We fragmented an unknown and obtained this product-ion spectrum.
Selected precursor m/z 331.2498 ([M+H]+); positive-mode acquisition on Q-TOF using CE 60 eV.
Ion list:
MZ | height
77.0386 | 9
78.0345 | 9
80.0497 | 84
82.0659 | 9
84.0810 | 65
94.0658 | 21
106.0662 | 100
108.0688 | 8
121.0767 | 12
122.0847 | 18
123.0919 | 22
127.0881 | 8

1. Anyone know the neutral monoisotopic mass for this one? 330.2420
2. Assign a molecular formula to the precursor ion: C19H31N4O+
3. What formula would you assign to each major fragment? 106.0662 C7H8N+; 84.0810 C5H10N+; 80.0497 C5H6N+
4. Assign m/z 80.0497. C5H6N+
5. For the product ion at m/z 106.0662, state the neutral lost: C12H23N3O
6. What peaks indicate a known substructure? 84.0810 = tetrahydropyridinium (piperidine type)
7. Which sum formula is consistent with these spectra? C19H30N4O
8. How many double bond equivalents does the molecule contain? 7
9. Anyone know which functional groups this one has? secondary amine; urea; pyridine; piperidine
10. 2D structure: CC(NC1CCN(C(=O)NC2CCCCC2)CC1)c1ccncc1
